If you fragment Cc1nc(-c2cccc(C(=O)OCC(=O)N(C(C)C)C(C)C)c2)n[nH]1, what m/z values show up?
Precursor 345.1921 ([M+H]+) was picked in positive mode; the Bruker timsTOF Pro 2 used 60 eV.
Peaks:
77.038,0.05 = C6H5+|90.034,0.32|103.054,0.10|104.051,0.04|117.045,0.32|129.045,0.03 = C8H5N2+|
130.066,0.03|131.061,0.11|158.072,1.00 = C9H8N3+|186.067,0.06 = C10H8N3O+
CCS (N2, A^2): 190.1
